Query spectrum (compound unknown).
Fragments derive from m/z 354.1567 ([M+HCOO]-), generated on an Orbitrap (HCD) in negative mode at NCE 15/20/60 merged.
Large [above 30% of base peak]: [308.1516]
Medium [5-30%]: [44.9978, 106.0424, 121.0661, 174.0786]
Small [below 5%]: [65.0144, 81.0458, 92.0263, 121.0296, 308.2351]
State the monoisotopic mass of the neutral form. 309.1590. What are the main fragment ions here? 308.1516 C17H18N5O-; 174.0786 C8H8N5-; 121.0661 C8H9O-; 106.0424 C7H6O-. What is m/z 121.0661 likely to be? C8H9O-. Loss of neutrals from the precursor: CH2O2 (formic acid from the adduct) to 308.1516. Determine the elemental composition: C17H19N5O. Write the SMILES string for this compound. COc1cccc(CCNc2cc(-n3ccnc3C)ncn2)c1. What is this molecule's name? N-[2-(3-methoxyphenyl)ethyl]-6-(2-methyl-1H-imidazol-1-yl)pyrimidin-4-amine.
